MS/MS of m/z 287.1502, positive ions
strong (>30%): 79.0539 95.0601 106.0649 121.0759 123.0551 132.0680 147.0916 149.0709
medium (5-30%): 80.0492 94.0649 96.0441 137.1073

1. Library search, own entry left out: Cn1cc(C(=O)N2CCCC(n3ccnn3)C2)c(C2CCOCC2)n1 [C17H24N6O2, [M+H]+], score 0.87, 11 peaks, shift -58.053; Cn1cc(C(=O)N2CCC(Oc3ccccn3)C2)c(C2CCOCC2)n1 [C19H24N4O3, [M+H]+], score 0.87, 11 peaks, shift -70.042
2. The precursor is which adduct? [M+H]+
3. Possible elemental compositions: C15H18N4O2 (-0.2 ppm), C11H23FO7 (+0.5 ppm), C10H18F4N4O (+4.4 ppm); 12 CHNOPSFCl formulas within 5 ppm
4. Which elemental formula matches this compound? C15H18N4O2
5. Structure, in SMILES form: Cn1cc(C(=O)Nc2ccncc2)c(C2CCOCC2)n1
6. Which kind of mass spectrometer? Orbitrap ID-X
7. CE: NCE 60
